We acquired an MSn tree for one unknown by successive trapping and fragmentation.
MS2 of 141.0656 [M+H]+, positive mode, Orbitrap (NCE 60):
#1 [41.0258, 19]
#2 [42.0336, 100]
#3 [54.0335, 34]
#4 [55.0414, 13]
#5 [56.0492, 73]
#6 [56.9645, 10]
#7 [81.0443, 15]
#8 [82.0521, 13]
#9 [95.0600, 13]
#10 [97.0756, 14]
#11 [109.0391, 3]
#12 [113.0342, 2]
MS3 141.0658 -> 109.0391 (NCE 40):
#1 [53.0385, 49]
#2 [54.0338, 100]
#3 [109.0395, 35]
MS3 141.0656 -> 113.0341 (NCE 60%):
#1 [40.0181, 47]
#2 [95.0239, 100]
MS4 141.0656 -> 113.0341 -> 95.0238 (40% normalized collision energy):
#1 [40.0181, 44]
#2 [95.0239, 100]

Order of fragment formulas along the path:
C6H9N2O2+ -(CH4O)-> C5H5N2O+
C6H9N2O2+ -(C2H4)-> C4H5N2O2+ -(H2O)-> C4H3N2O+
Formula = C6H8N2O2
Smiles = Cc1cnn(C)c1C(=O)O
